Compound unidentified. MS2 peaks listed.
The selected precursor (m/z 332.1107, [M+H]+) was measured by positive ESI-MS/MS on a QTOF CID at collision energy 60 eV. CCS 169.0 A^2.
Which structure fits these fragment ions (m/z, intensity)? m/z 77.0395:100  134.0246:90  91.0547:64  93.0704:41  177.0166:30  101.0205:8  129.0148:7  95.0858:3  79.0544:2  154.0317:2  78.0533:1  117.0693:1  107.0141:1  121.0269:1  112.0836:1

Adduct [M+H]+ -> M = 332.1107 - 1.0073 = 331.1034 Da
62 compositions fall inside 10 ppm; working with C15H16F3NO4 (+0.8 ppm; RDBE 7).
Can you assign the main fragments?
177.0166 C7H4F3O2+, loss of C8H13NO2
129.0148 C6H3F2O+, loss of C9H14FNO3
95.0858 C7H11+, loss of C8H6F3NO4
93.0704 C7H9+, loss of C8H8F3NO4
91.0547 C7H7+, loss of C8H10F3NO4
The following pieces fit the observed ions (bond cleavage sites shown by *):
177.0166 *C(=O)c1c(C(F)(F)F)coc1C
95.0858 *C1CC2CC(*)C2C1
93.0704 *C1CC2CC(*)C2C1
91.0547 *C1CC2CC(*)C2C1
Verdict: Cc1occ(C(F)(F)F)c1C(=O)NC1CC2CC(C(=O)O)CC21 (formula C15H16F3NO4).
